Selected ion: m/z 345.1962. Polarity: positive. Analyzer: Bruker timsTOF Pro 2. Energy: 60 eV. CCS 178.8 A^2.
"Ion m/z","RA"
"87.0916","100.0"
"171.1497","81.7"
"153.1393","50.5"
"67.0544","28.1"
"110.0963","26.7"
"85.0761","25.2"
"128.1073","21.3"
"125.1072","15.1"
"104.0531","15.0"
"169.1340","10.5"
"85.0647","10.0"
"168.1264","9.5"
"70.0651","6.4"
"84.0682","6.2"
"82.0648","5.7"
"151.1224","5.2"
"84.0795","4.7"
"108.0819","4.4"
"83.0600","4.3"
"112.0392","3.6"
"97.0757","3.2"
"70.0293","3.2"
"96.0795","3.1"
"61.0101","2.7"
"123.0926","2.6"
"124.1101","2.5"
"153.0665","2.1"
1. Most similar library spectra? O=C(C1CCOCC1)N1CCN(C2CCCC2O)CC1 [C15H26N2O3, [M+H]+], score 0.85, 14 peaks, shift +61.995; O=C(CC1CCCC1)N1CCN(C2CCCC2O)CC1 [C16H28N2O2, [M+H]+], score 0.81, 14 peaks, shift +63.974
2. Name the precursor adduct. [M+H]+
3. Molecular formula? C15H28N4O3S
4. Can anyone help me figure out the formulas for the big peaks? 171.1497 C9H19N2O+, 153.1393 C9H17N2+, 110.0963 C7H12N+, 87.0916 C4H11N2+, 67.0544 C5H7+
5. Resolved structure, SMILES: CSCCC(NC(N)=O)C(=O)N1CCN(C2CCCC2O)CC1
